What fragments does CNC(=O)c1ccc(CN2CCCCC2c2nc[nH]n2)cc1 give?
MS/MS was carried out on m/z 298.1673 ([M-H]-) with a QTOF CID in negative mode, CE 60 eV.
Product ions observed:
strong (>30%): 94.0418 [C4H4N3-]
medium (5-30%): 81.0335 93.0204 [C3HN4-]
weak (<5%): 95.0493 96.0570 [C4H6N3-] 107.0487 [C7H7O-] 122.0731 [C6H8N3-]
CCS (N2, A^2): 176.2
